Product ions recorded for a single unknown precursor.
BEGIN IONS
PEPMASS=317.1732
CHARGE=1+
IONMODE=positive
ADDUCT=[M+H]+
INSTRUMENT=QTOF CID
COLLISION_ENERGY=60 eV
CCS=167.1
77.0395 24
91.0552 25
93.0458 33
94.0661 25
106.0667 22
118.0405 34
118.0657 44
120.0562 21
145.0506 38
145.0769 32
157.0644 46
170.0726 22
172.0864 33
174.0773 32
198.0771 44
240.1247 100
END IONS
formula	C15H20N6O2
smiles	C(C(=O)NC)C1(O)CCCN(c2cncc(-n3cccn3)n2)C1
